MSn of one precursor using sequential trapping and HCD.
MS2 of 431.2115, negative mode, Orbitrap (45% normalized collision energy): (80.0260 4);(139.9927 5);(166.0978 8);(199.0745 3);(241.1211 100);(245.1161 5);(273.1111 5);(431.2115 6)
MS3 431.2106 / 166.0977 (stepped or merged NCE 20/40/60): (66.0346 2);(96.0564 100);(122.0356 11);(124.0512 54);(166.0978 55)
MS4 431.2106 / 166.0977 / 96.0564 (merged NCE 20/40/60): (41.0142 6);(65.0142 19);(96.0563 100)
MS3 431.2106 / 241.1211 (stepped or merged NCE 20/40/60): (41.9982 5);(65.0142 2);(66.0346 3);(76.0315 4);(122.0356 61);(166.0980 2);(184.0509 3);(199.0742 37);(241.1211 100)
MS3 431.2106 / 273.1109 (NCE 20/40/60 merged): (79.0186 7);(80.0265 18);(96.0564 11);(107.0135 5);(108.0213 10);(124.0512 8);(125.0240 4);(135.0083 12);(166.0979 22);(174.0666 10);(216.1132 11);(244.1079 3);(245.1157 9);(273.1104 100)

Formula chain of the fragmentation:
C22H31N4O3S-, minus C14H19NO2S gives C8H12N3O-, minus C4H6O gives C4H6N3-
C22H31N4O3S-, minus C8H16NO2S gives C14H15N3O-
ADDUCT	[M-H]-
FORMULA	C22H32N4O3S
SMILES	CCN(C1CCCCC1)S(=O)(=O)c1ccc(C(=O)Nc2cc(C)nn2C(C)C)cc1
